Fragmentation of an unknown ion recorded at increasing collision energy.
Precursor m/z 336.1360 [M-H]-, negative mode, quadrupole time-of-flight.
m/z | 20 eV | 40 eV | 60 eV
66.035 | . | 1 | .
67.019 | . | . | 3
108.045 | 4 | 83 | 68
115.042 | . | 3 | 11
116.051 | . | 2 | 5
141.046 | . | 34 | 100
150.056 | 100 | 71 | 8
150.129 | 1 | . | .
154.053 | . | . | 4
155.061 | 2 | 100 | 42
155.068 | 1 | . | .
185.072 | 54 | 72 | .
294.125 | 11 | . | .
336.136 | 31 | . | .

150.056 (C8H8NO2-) rules the low-energy spectrum, and 141.046 (C9H5N2-) rules the high-energy one.
Question: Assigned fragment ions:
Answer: 294.125 C17H16N3O2-; 185.072 C11H9N2O-; 155.061 C10H7N2-; 150.056 C8H8NO2-; 141.046 C9H5N2-; 115.042 C8H5N-; 108.045 C6H6NO-
Question: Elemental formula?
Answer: C19H19N3O3
Question: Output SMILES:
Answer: CC(=O)Nc1cccc(OCCNC(=O)c2ccc3cc[nH]c3c2)c1
